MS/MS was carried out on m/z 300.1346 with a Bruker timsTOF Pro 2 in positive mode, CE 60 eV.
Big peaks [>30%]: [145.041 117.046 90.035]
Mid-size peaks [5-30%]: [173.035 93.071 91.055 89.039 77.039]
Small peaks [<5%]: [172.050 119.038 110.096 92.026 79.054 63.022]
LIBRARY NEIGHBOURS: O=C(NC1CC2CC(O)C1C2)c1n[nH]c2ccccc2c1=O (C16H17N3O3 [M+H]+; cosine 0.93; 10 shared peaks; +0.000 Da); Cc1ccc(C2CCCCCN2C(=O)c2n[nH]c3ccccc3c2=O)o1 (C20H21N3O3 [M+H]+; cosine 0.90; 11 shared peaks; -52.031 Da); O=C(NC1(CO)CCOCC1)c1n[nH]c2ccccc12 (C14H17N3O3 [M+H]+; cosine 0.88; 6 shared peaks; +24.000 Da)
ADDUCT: [M+H]+
CANDIDATE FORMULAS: C16H17N3O3 (+1.1 ppm), C11H20F3N3OS (-2.0 ppm), C11H23FNO5P (-8.2 ppm); 31 CHNOPSFCl formulas within 10 ppm
FORMULA: C16H17N3O3
SMILES: c1cccc2c(=O)c(C(=O)NCC3CC4CCC3O4)n[nH]c12
